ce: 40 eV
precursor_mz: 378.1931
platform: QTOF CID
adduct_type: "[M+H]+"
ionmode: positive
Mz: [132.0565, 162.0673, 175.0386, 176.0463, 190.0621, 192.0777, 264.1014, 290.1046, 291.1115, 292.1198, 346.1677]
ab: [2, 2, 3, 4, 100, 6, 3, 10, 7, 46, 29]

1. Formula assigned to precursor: C21H24N5O2+
2. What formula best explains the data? C21H23N5O2
3. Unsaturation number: 13
4. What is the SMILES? c12ncc(C(=O)N3CCN(CC4CC4)c4ccccc43)c(OC)c1cnn2C
